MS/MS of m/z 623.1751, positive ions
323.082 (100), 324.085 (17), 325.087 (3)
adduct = [2M+Na]+
neutral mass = 300.0922
formula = C13H14F2N2O4
instrument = Bruker timsTOF Pro 2
collision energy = stepped 20/40/60 eV
ccs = 218.2
